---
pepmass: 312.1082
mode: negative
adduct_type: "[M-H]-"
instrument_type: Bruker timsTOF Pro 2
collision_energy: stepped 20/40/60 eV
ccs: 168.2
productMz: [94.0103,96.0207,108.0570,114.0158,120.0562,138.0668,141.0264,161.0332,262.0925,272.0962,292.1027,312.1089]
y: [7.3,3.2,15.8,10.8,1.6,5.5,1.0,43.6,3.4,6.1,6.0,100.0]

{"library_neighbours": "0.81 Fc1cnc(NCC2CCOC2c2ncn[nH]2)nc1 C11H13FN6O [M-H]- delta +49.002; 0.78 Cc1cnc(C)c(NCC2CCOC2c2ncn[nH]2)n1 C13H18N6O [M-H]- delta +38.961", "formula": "C13H14F3N5O", "fragments": "272.0962 C13H11FN5O-, 161.0332 C6H4F3N2-, 108.0570 C5H6N3-", "groups": "pyridine; trifluoromethyl", "smiles": "FC(F)(F)c1ccc(NCC2CCOC2c2ncn[nH]2)nc1"}
